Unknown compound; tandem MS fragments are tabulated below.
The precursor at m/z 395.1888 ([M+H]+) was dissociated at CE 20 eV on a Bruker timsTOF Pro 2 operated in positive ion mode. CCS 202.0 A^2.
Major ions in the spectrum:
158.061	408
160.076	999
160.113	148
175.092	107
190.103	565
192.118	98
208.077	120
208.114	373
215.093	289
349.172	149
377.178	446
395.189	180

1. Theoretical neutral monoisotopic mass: 394.1805
2. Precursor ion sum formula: C22H24FN4O2+
3. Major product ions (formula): 377.178 C22H22FN4O+; 208.114 C12H15FNO+; 190.103 C12H13FN+; 160.076 C10H10NO+; 158.061 C10H8NO+
4. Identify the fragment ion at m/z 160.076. C10H10NO+
5. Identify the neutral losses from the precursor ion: H2O (water) to 377.178
6. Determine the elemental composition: C22H23FN4O2
7. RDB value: 13
8. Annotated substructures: amide; alcohol; benzene ring; piperidine; aryl fluoride
9. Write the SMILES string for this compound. Cc1ccc(-n2cc(C(=O)N3CCC(O)(Cc4ccc(F)cc4)CC3)nn2)cc1
